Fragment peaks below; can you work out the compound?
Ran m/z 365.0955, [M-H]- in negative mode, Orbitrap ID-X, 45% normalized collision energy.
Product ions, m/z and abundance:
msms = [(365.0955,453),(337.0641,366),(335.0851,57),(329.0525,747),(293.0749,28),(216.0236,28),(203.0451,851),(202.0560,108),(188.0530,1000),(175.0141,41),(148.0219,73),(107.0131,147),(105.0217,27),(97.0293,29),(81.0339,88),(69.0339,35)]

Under [M-H]-, neutral M equals 365.0955 + 1.0073 = 366.1028 Da.
Elemental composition C20H18N2O3S (-2.8 ppm, RDBE 13), picked from 70 formulas within 5 ppm.
With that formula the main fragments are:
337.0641 C18H13N2O3S-, loss of ethylene (C2H4)
335.0851 C19H15N2O2S-, loss of formaldehyde (CH2O)
188.0530 C11H10NS-, loss of C9H7NO3
107.0131 C6H3O2-, loss of C14H14N2OS
81.0339 C5H5O-, loss of C15H12N2O2S
ID: Cc1ccc(-c2csc(NC(=O)c3ccc4c(c3)OCCO4)n2)c(C)c1  FORMULA: C20H18N2O3S
